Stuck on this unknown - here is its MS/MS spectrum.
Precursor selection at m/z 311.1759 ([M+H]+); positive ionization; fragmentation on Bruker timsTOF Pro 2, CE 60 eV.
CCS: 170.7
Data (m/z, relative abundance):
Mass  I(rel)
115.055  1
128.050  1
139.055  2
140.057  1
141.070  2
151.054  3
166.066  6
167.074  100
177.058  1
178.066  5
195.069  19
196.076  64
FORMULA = C19H22N2O2
SMILES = CC(NC(=O)c1ccccc1Nc1ccccc1)C1CCCO1
NAME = N-[1-(oxolan-2-yl)ethyl]-2-(phenylamino)benzamide
